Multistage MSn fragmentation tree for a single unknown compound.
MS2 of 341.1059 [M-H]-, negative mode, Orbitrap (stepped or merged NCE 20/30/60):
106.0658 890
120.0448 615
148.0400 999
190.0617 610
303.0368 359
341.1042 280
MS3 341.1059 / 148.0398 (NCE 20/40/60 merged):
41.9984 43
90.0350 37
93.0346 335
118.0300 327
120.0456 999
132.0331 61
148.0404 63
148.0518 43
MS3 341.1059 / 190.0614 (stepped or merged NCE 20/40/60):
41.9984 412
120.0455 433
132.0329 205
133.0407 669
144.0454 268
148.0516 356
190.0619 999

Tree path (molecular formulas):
C19H18ClN2O2-, minus C11H12ClN gives C8H6NO2-
FORMULA: C19H19ClN2O2
SMILES: Cc1ccc(N2C(=O)CC(NCCc3ccc(Cl)cc3)C2=O)cc1
